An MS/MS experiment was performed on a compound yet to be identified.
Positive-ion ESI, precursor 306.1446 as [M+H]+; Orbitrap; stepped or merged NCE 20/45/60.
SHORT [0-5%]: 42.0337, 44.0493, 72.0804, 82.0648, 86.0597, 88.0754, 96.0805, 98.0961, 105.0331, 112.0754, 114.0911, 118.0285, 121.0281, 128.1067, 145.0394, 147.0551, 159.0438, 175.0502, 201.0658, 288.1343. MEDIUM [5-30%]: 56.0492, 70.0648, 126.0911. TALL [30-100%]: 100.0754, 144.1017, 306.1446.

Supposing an [M+H]+ ion, M works out to 306.1446 - 1.0073 = 305.1373 Da.
Tolerance 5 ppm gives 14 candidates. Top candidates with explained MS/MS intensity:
C15H19N3O4 -0.8 ppm, 100%
C10H20ClN7O2 +2.0 ppm, 91%
C9H20N7O3P +2.6 ppm, 94%
Formula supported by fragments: C15H19N3O4, -0.8 ppm, RDBE 8.
Key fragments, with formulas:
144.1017 C7H14NO2+, loss of C8H6N2O2
126.0911 C7H12NO+, loss of C8H8N2O3
100.0754 C5H10NO+, loss of C10H10N2O3; methylene-morpholinium
70.0648 C4H8N+, loss of C11H12N2O4
56.0492 C3H6N+, loss of C12H14N2O4
Fragment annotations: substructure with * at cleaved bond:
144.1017 *CC(O)CN1CCOCC1
126.0911 *CC(*)CN1CCOCC1
100.0754 *CN1CCOCC1
Structure: OC(COc1ccc(-c2nnco2)cc1)CN1CCOCC1 (C15H19N3O4).
